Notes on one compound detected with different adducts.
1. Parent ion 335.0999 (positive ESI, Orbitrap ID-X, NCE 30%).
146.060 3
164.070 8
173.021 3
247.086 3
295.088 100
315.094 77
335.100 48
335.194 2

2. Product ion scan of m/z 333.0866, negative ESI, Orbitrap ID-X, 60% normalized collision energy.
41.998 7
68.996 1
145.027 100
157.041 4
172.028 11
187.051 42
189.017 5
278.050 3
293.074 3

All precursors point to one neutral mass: 334.0926 from 335.0999 as [M+H]+, 334.0939 from 333.0866 as [M-H]-.
Q: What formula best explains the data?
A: C17H13F3N2O2
Q: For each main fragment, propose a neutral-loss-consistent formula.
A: from the [M-H]- precursor, 187.051 C10H7N2O2-, 172.028 C9H4N2O2-, 157.041 C9H5N2O-, 145.027 C7H4F3-, 41.998 CNO-
Q: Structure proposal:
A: CN1C(=O)Cc2cc(NC(=O)c3ccccc3C(F)(F)F)ccc21
